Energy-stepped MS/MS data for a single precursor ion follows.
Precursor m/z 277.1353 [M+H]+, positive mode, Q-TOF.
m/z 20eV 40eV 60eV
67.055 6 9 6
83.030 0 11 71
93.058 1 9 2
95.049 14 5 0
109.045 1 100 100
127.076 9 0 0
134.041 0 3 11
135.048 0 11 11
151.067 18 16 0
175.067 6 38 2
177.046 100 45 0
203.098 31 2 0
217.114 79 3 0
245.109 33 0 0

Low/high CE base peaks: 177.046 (C9H6FN2O+) / 109.045 (C7H6F+).
formula: C15H17FN2O2
smiles: c1c(C)cc(-c2noc(CC3(COC)CC3)n2)cc1F
name: 3-(3-fluoro-5-methylphenyl)-5-{[1-(methoxymethyl)cyclopropyl]methyl}-1,2,4-oxadiazole
